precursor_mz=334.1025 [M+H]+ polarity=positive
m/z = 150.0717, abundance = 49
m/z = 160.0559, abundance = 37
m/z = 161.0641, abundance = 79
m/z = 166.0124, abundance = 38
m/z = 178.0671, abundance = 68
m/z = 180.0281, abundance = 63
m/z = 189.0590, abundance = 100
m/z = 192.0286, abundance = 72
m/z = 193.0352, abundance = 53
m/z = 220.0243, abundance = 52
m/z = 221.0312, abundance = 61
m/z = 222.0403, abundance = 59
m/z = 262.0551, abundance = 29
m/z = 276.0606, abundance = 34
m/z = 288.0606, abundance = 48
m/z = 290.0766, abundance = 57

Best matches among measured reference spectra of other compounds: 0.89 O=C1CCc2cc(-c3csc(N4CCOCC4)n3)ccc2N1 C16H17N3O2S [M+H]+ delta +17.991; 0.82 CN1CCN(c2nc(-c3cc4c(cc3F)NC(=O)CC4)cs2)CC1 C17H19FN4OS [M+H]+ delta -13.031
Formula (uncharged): C16H16FN3O2S
Label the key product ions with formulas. 290.0766 C14H13FN3OS+; 288.0606 C14H11FN3OS+; 220.0243 C11H7FNOS+; 193.0352 C10H8FNS+; 192.0286 C10H7FNS+
Proposed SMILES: O=C1CCc2cc(-c3csc(N4CCOCC4)n3)c(F)cc2N1
Structure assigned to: 7-fluoro-6-[2-(morpholin-4-yl)-1,3-thiazol-4-yl]-1,2,3,4-tetrahydroquinolin-2-one
Instrument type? Bruker timsTOF Pro 2
Which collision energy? 60 eV
Collision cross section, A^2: 179.0
